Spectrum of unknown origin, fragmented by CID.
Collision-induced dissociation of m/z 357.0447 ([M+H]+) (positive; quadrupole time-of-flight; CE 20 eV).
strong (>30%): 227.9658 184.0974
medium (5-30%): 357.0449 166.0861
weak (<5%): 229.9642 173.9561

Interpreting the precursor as [M+H]+ gives M = 357.0447 - 1.0073, i.e. 356.0374 Da.
The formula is C14H17BrN2O4 (+0.7 ppm, RDBE 7).
Peak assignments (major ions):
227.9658 C8H7BrNO2+, loss of C6H11NO2
184.0974 C9H14NO3+, loss of C5H4BrNO
166.0861 C9H12NO2+, loss of C5H6BrNO2
Substructure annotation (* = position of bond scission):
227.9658 *C(=O)CCn1cc(Br)ccc1=O
184.0974 *CCC(=O)N1CCCC(C(=O)O)C1
166.0861 *CCC(=O)N1CCCC(C(*)=O)C1
Result: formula C14H17BrN2O4, SMILES C(=O)(O)C1CCCN(C(=O)CCn2cc(Br)ccc2=O)C1
